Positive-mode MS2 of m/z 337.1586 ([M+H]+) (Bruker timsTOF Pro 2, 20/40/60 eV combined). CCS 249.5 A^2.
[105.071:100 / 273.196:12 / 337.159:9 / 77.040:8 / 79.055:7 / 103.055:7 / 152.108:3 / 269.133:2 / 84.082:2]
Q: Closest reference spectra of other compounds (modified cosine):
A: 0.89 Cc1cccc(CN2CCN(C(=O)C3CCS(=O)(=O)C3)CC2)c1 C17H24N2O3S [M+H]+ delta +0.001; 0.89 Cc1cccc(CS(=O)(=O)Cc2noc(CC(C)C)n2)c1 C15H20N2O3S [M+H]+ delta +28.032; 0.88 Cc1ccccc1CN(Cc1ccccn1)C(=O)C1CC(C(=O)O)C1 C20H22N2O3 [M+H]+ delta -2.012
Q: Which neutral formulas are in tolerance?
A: C17H24N2O3S (+1.7 ppm), C15H29O4PS (-3.3 ppm), C10H21FN8O2S (+6.3 ppm), C14H20N6O4 (-9.8 ppm); 50 CHNOPSFCl formulas within 10 ppm
Q: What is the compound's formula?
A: C17H24N2O3S
Q: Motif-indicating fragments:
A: 77.040 = phenyl
Q: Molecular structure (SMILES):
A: Cc1cccc(CS(=O)(=O)NC2CCN(C(=O)C3CC3)CC2)c1
